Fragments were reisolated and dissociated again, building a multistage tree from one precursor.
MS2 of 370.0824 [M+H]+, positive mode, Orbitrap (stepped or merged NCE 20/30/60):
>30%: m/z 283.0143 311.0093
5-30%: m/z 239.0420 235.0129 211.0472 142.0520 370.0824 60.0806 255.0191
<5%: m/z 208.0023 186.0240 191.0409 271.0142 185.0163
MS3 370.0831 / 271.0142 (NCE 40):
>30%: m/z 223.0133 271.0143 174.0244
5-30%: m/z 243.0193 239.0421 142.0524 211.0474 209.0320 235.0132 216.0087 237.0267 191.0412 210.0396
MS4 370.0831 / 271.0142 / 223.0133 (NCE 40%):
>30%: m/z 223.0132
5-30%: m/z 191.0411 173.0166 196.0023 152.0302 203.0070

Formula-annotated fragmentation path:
C16H15F3N3O2S+, minus C5H9NO gives C11H6F3N2OS+, minus CHFO gives C10H5F2N2S+
formula: C16H14F3N3O2S
smiles: CCCNC(=O)CSc1nc(-c2ccco2)cc(C(F)(F)F)c1C#N
